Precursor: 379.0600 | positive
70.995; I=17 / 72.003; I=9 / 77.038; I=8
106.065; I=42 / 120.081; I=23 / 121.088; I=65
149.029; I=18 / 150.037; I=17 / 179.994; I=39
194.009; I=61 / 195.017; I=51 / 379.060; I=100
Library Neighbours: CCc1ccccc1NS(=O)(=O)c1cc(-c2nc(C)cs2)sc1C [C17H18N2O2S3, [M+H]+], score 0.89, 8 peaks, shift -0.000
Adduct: [M+H]+
Formula: C17H18N2O2S3
Diagnostic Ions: 77.038 = phenyl
Groups: aniline nitrogen; sulfonamide; benzene ring; thiophene; thiazole
Smiles: Cc1cc(C)cc(NS(=O)(=O)c2cc(-c3nc(C)cs3)sc2C)c1
Instrument: Orbitrap ID-X, MSn scans merged into one pseudo-MS2
Collision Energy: merged NCE 20/40/45/60
